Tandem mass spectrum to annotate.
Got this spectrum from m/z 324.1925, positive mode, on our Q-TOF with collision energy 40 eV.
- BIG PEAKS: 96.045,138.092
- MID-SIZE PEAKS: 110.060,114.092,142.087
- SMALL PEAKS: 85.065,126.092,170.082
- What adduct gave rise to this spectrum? [M+H]+
- Which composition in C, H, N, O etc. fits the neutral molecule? C16H25N3O4
- Give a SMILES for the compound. OC1CCCCN(CC(=O)NCc2oc(CCC)nc2C)C1=O
